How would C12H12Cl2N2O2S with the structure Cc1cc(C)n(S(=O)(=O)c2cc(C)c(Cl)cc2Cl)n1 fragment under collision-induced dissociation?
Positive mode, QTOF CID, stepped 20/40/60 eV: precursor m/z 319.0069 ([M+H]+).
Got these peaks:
+++ (>30%): 122.9998 / 158.9769 / 222.9387 / 319.0071. ++ (5-30%): 89.0386 / 98.9996 / 110.9999 / 124.0073 / 132.9609 / 146.9769 / 174.9719 / 186.9829.
